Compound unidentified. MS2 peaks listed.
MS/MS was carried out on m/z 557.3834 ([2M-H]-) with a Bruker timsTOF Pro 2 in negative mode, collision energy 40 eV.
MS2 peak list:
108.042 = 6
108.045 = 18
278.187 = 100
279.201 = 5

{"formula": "C15H25N3O2", "smiles": "Cc1cc(O)nc(C(=O)NC(CC(C)C)CN(C)C)c1", "name": "N-[1-(dimethylamino)-4-methylpentan-2-yl]-6-hydroxy-4-methylpyridine-2-carboxamide"}
